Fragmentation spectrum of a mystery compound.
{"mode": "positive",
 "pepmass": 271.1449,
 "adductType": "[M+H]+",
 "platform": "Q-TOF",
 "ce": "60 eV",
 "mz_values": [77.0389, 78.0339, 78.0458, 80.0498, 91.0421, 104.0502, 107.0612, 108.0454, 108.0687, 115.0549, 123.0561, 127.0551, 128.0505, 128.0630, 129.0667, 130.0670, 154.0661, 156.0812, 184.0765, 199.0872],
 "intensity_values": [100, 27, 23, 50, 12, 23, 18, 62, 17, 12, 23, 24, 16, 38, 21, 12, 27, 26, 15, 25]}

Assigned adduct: [M+H]+. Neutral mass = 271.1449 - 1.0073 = 270.1376 Da.
19 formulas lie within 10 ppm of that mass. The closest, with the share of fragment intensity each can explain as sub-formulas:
C13H19FN2O3 -1.3 ppm, 68%
C16H18N2O2 +2.9 ppm, 100%
C11H19ClN6 +6.1 ppm, 65%
C9H15FN8O +8.7 ppm, 97%
C13H22N2O2S -9.5 ppm, 66%
Fragment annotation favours C16H18N2O2, with a +2.9 ppm error and RDBE of 9.
Assign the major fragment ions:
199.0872 C12H11N2O+, loss of C4H8O
156.0812 C11H10N+, loss of C5H9NO2
154.0661 C11H8N+, loss of C5H11NO2
123.0561 C6H7N2O+, loss of C10H12O
108.0454 C6H6NO+, loss of C10H13NO
107.0612 C6H7N2+, loss of C10H12O2
80.0498 C5H6N+, loss of C11H13NO2
78.0339 C5H4N+, loss of C11H15NO2
77.0389 C6H5+, loss of C10H14N2O2; phenyl
Product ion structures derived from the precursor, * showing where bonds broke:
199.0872 *NCc1ccc(Oc2ccccc2)nc1
123.0561 *NCc1ccc(O*)nc1
108.0454 *Cc1ccc(O*)nc1
107.0612 *NCc1ccc(*)nc1
The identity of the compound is CC(C)C(=O)NCc1ccc(Oc2ccccc2)nc1, formula C16H18N2O2.
